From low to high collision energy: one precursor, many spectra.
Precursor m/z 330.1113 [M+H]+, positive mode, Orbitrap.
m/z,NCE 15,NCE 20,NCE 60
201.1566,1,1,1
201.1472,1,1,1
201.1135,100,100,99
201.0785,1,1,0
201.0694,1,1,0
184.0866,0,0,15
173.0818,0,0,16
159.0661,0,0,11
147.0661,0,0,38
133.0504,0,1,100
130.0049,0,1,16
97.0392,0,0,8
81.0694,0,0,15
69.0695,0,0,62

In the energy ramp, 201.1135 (C11H13N4+) starts as the base peak and 133.0504 (C6H5N4+) ends as it.
Give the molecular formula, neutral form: C16H16ClN5O. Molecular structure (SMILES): N#Cc1nccnc1N1CCC(COc2ccncc2Cl)CC1.
